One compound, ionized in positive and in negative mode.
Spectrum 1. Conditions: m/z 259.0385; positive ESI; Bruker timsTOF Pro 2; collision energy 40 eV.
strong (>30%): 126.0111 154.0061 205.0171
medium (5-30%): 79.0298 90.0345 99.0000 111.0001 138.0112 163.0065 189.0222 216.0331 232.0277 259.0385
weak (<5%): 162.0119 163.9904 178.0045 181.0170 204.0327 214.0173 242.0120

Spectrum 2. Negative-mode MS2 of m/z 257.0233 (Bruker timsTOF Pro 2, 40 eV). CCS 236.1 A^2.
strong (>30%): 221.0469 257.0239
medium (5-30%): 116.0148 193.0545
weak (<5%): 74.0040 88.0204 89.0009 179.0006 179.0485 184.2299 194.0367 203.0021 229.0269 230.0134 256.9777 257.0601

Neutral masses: 258.0312 from 259.0385 as [M+H]+, 258.0306 from 257.0233 as [M-H]-.
1. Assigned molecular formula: C12H7ClN4O
2. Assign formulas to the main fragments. from the [M-H]- precursor, 221.0469 C12H5N4O-
3. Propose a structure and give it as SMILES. O=c1[nH]c(-c2ccncn2)nc2ccc(Cl)cc12
